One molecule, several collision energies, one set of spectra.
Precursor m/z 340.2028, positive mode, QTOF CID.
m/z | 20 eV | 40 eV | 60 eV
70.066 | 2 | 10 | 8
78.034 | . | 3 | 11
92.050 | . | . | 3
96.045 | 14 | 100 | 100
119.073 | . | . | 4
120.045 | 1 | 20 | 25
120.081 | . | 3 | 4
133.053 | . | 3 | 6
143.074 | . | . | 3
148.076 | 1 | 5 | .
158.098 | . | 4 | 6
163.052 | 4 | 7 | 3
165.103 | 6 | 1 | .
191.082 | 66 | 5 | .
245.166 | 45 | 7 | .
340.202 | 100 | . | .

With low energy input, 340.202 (C20H26N3O2+) is the prominent product ion; with high energy input, 96.045 (C5H6NO+) is.
ADDUCT: [M+H]+
FRAGMENTS: 245.166 C15H21N2O+, 191.082 C10H11N2O2+, 120.045 C7H6NO+, 96.045 C5H6NO+, 78.034 C5H4N+, 70.066 C4H8N+
FORMULA: C20H25N3O2
SMILES: CCc1cccc(CC)c1NC(=O)N1CCC(Oc2cccnc2)C1
NAME: N-(2,6-diethylphenyl)-3-(pyridin-3-yloxy)pyrrolidine-1-carboxamide
